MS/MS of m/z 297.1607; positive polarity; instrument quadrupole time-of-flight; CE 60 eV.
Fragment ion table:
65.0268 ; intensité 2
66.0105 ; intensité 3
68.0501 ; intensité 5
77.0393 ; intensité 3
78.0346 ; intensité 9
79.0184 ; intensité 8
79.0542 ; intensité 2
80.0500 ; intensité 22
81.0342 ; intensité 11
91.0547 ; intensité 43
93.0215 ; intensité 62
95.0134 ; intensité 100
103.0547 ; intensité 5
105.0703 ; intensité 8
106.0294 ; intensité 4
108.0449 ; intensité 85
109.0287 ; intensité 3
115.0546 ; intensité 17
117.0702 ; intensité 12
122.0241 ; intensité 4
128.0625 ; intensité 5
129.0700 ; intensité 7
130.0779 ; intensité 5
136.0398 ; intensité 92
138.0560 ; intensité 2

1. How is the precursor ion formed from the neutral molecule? [M+H]+
2. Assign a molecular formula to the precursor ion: C18H21N2O2+
3. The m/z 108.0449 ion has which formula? C6H6NO+
4. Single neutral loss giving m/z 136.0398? C11H15N
5. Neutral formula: C18H20N2O2
6. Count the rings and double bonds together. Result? 10
7. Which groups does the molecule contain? amide; methoxy; benzene ring; pyridine; piperidine
8. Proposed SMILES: COc1ccc(C(=O)N2CCC(c3ccccc3)CC2)cn1
